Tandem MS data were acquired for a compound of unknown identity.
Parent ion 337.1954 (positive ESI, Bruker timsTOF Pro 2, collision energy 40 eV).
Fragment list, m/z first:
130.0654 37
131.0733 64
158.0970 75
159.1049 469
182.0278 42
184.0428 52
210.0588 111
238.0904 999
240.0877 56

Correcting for [M+H]+, the parent compound comes out at 337.1954 - 1.0073 = 336.1881 Da.
Elemental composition C18H28N2O2S (+2.9 ppm, RDBE 6), picked from 30 formulas within 10 ppm.
Fragment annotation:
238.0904 C12H16NO2S+, loss of C6H13N
210.0588 C10H12NO2S+, loss of C8H17N
184.0428 C8H10NO2S+, loss of C10H19N
182.0278 C8H8NO2S+, loss of C10H21N
159.1049 C11H13N+, loss of C7H16NO2S
158.0970 C11H12N+, loss of C7H17NO2S
131.0733 C9H9N+, loss of C9H20NO2S
Putative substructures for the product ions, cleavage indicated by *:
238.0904 *C1CCCN(c2ccc(S(C)(=O)=O)cc2)C1
159.1049 *c1ccc(N2CCCC(*)C2)cc1
158.0970 *c1ccc(N2CCCC(*)C2)cc1
Structure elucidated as CS(=O)(=O)c1ccc(N2CCCC(N3CCCCCC3)C2)cc1; its formula is C18H28N2O2S.
